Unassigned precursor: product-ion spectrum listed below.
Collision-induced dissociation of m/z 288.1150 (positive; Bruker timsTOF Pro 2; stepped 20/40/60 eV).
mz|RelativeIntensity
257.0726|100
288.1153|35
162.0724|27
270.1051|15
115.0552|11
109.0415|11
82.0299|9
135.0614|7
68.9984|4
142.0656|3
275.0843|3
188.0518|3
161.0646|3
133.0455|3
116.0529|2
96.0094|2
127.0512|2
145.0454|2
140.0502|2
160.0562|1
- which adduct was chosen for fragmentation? [M+H]+
- Uncharged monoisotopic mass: 287.1070
- Which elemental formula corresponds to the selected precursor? C15H15FN3O2+
- Annotate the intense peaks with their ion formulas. 270.1051 C15H13FN3O+, 257.0726 C14H10FN2O2+, 135.0614 C9H8F+
- What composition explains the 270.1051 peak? C15H13FN3O+
- Which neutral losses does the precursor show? H2O (water) to 270.1051; CH5N (methylamine) to 257.0726
- Give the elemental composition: C15H14FN3O2
- What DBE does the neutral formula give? 10
- What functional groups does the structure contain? amide, benzene ring, pyrimidine, aryl fluoride
- Identify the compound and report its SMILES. CNC(=O)c1cnc(C=Cc2ccc(C)c(F)c2)[nH]c1=O
